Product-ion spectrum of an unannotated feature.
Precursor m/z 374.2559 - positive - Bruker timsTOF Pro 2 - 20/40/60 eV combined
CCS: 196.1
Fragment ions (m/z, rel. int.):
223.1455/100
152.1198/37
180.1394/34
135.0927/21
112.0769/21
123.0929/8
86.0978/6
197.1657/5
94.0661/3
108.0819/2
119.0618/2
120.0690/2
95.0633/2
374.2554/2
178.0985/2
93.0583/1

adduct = [M+H]+
formula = C20H31N5O2
smiles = Cn1ncc(C2CC2)c1CNC(=O)NC1CCC(C(=O)N2CCCCC2)C1
